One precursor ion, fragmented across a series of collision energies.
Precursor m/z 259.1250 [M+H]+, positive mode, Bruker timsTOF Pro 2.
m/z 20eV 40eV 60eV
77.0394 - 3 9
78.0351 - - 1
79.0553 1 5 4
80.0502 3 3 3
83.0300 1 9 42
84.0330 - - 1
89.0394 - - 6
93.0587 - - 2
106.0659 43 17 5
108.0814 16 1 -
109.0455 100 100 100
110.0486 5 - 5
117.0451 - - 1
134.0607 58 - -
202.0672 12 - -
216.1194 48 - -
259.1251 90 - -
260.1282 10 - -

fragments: 202.0672 C12H9FNO+; 134.0607 C8H8NO+; 109.0455 C7H6F+
formula: C15H15FN2O
smiles: C1CC1c1cc[nH]c1C(=O)NCc1ccccc1F
